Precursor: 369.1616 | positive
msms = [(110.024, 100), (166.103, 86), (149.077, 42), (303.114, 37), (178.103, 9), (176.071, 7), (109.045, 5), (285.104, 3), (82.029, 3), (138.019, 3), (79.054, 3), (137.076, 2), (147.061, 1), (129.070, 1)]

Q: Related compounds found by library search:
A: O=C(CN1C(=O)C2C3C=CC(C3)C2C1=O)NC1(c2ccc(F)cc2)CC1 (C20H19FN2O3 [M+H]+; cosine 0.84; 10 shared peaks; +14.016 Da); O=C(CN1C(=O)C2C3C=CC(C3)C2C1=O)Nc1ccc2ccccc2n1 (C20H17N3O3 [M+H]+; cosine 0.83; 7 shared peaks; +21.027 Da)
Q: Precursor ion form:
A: [M+H]+
Q: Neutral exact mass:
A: 368.1536
Q: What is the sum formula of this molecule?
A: C21H21FN2O3
Q: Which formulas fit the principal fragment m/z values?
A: 166.103 C10H13FN+, 149.077 C10H10F+, 110.024 C5H4NO2+
Q: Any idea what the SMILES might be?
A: c1cc(F)cc2c1C(C)N(C(=O)CN1C(=O)C3C4C=CC(C4)C3C1=O)CC2
Q: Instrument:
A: Bruker timsTOF Pro 2
Q: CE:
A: 40 eV
Q: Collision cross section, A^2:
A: 183.2
